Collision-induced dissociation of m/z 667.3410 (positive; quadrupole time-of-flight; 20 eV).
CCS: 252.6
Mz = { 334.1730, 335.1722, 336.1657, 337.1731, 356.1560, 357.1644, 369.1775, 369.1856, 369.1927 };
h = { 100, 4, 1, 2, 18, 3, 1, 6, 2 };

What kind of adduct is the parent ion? [2M+H]+. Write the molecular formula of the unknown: C18H21F2N3O. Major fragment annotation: 334.1730 C18H22F2N3O+.
